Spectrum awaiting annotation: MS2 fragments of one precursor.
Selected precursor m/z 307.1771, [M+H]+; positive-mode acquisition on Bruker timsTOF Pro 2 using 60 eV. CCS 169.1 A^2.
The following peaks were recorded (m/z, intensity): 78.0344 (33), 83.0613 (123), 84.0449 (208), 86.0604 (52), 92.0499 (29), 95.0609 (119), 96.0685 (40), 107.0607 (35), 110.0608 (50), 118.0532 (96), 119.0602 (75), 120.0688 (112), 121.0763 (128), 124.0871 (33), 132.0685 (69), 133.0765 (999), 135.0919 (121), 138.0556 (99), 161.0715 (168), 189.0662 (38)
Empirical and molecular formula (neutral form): C15H22N4O3
SMILES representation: CN1C(=O)CCC(C(=O)N2CCCCO2)C1c1nccn1C
Name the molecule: (5S,6S)-1-methyl-6-(1-methyl-1H-imidazol-2-yl)-5-(1,2-oxazinane-2-carbonyl)piperidin-2-one
